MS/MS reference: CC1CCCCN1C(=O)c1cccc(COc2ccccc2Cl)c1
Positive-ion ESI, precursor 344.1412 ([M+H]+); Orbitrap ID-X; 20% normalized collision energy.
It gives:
[119.0491]=14.1
[216.1385]=9.4
[217.1463]=16.9
[245.0363]=6.0
[344.1410]=100.0
